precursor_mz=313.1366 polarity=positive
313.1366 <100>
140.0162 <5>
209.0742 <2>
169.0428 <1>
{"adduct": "[M+H]+", "formula": "C18H20N2OS", "precursor_ion": "C18H21N2OS+", "fragments": "140.0162 C6H6NOS+", "groups": "amide, benzene ring, thiazole", "smiles": "Cc1nc(C)c(C(=O)N2CC3(CC(c4ccccc4)C3)C2)s1", "name": "2-(2,4-dimethyl-1,3-thiazole-5-carbonyl)-6-phenyl-2-azaspiro[3.3]heptane", "instrument": "Orbitrap ID-X", "collision_energy": "20% (normalized)"}
